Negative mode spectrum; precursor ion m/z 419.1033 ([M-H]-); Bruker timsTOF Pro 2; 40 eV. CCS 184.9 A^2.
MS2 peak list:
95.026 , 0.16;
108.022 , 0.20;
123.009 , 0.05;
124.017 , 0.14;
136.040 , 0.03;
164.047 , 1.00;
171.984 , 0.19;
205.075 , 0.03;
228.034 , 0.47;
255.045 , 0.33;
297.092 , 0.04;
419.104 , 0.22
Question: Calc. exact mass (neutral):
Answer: 420.1104
Question: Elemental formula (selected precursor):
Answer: C18H19N4O6S-
Question: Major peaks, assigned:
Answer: 297.092 C13H17N2O4S-, 228.034 C9H10NO4S-, 164.047 C7H6N3O2-, 95.026 C4H3N2O-
Question: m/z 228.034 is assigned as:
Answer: C9H10NO4S-
Question: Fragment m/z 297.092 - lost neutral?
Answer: C5H2N2O2
Question: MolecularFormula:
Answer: C18H20N4O6S
Question: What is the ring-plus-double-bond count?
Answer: 11
Question: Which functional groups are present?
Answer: amide, sulfonamide, benzene ring, piperazine
Question: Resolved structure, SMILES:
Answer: C1CN(C(=O)c2ccc(=O)[nH]n2)CCN1S(=O)(=O)c1ccc2c(c1)OCCCO2
